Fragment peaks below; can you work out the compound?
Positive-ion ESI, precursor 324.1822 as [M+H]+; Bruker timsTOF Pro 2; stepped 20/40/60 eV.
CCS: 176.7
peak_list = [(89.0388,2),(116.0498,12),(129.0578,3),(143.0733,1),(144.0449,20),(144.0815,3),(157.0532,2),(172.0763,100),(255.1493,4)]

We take [M+H]+, so the intact neutral weighs 324.1822 - 1.0073 = 323.1749 Da.
Mass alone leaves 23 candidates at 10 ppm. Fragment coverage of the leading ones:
C18H21N5O +1.0 ppm, 100%
C15H22FN5O2 -2.6 ppm, 100%
C16H26N3O2P -4.1 ppm, 97%
C18H26FNOS +9.3 ppm, 97%
C15H25N5OS -9.5 ppm, 97%
Tie-break: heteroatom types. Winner C18H21N5O (+1.0 ppm, RDBE 11); runner-up C15H22FN5O2 needs more element kinds.
Fragment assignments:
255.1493 C16H19N2O+, loss of C2H3N3
172.0763 C11H10NO+, loss of C7H12N4
144.0449 C9H6NO+, loss of C9H16N4
129.0578 C9H7N+, loss of C9H15N4O
116.0498 C8H6N+, loss of C10H16N4O
Everything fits c1ccc2c(c1)c(C(=O)N1CCCC1Cn1ccnn1)cn2CC, a C18H21N5O molecule.
Alternative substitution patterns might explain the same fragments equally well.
